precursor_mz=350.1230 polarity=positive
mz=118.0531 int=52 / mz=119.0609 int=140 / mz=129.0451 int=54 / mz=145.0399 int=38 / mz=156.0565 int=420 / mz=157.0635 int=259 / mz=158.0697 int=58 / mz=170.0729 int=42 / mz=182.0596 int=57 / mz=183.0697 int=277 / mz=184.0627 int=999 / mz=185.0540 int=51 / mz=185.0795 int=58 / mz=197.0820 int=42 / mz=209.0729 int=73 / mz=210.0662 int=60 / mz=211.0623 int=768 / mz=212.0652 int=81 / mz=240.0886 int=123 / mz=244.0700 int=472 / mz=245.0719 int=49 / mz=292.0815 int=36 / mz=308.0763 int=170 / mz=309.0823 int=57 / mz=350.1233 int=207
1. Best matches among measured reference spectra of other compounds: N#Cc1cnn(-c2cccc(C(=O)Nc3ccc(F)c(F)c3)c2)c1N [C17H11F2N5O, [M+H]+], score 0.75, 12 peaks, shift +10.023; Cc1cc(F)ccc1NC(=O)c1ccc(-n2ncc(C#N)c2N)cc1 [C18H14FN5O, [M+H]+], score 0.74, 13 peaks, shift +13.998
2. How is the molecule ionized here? [M+H]+
3. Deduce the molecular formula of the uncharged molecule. C16H14F3N5O
4. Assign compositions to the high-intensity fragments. 308.0763 C13H9F3N5O+, 292.0815 C13H9F3N5+, 240.0886 C12H10N5O+, 211.0623 C11H7N4O+, 157.0635 C11H9O+
5. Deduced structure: C=CCN(CC(F)(F)F)C(=O)c1ccc(-n2ncc(C#N)c2N)cc1
6. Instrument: Bruker timsTOF Pro 2
7. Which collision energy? 40 eV
8. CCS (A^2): 188.6
